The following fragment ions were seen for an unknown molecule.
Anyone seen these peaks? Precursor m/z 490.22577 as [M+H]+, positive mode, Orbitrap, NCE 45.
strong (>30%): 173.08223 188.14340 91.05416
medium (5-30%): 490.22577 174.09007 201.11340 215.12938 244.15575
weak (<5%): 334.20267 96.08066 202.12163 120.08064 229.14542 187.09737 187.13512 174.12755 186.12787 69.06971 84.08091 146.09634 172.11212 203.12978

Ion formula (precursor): C27H32N5O2S+
What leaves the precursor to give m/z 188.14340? C14H14N4O2S
Characteristic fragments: 91.05416 = benzyl/tropylium
Empirical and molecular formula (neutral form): C27H31N5O2S
Total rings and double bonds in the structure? 15
Which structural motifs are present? tertiary amine, aniline nitrogen, benzene ring, piperidine, pyrimidine
Molecular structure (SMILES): Cc1ccc(S(=O)(=O)n2ccc3c(N(C)C4CN(Cc5ccccc5)CCC4C)ncnc32)cc1
